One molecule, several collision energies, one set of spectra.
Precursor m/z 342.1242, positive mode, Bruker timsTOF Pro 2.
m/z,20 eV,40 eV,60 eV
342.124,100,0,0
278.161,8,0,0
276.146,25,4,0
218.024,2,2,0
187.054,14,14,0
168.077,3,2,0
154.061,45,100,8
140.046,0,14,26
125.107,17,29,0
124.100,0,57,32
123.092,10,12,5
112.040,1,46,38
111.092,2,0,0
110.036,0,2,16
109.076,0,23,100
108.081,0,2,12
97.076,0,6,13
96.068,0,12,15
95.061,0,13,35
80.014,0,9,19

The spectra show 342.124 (C13H20N5O4S+) as the strongest signal at low energy, with 109.076 (C6H9N2+) taking its place at high energy.
Adduct: [M+H]+
Formula: C13H19N5O4S
Smiles: CCn1nc(C)c(S(=O)(=O)Nc2cc(C(=O)OC)n(C)n2)c1C
